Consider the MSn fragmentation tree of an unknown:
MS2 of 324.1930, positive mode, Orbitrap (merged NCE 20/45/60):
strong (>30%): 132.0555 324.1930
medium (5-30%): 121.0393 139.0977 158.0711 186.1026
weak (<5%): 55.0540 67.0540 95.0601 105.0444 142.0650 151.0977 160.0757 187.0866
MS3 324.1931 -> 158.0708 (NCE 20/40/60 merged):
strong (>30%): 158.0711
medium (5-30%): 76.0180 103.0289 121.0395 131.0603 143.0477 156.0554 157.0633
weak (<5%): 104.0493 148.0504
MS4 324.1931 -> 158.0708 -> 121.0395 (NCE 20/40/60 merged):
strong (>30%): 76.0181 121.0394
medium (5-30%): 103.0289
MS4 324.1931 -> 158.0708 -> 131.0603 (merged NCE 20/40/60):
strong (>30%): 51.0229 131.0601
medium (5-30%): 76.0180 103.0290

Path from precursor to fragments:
C17H22N7+ -(C8H14N4)-> C9H8N3+ -(CHN)-> C8H7N2+
{"adduct": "[M+H]+", "formula": "C17H21N7", "smiles": "CN(C)c1cc(NC2CCN(c3cc(C#N)ccn3)CC2)ncn1", "name": "2-(4-{[6-(dimethylamino)pyrimidin-4-yl]amino}piperidin-1-yl)pyridine-4-carbonitrile"}
